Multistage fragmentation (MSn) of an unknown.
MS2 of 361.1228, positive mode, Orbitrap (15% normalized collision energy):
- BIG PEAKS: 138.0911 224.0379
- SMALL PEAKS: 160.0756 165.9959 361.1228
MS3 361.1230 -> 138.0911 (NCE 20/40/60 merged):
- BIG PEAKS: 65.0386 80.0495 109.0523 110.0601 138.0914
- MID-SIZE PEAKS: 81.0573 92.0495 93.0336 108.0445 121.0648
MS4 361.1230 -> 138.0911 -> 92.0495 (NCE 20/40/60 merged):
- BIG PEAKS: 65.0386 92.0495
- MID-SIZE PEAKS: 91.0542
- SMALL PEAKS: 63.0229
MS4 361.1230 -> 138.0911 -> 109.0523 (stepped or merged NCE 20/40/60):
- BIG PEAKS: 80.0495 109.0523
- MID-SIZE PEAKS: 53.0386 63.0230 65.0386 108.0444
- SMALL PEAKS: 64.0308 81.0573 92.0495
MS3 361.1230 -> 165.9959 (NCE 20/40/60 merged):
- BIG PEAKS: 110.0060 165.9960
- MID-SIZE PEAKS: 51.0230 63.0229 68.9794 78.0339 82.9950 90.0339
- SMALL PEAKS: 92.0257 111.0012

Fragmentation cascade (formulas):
C18H21N2O4S+ -(C10H9NO3S)-> C8H12NO+ -(C2H6O)-> C6H6N+
C18H21N2O4S+ -(C10H9NO3S)-> C8H12NO+ -(C2H5)-> C6H7NO+
C18H21N2O4S+ -(C11H17NO2)-> C7H4NO2S+
Ion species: [M+H]+
Which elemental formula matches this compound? C18H20N2O4S
What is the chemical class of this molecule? Benzene and substituted derivatives / Anilides
Structure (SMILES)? CCOc1ccccc1NC(=O)c1ccccc1NS(=O)(=O)C1CC1
